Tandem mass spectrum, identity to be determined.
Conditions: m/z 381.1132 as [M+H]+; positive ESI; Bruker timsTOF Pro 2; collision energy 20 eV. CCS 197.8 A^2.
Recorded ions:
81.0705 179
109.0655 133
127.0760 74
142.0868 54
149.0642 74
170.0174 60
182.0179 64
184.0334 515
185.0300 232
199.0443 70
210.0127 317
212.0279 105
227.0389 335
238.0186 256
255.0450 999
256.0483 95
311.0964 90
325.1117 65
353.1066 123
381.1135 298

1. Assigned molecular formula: C17H18ClFN4O3
2. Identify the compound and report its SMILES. Cc1c(C(=O)NC2CCC(C(=O)O)CC2)nnn1-c1ccc(F)c(Cl)c1
